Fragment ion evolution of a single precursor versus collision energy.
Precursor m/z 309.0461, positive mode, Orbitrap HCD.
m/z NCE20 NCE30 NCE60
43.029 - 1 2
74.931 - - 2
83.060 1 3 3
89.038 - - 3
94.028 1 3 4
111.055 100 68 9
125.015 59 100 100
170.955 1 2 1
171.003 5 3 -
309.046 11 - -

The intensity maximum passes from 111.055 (C5H7N2O+) at low energy to 125.015 (C7H6Cl+) at high energy.
Name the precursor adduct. [M+H]+
Composition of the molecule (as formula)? C14H13ClN2O2S
Name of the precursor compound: 2-[(2-chlorobenzyl)sulfanyl]-N'-(2-furylmethylene)acetohydrazide
Putative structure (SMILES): O=C(CSCc1ccccc1Cl)NN=Cc1ccco1
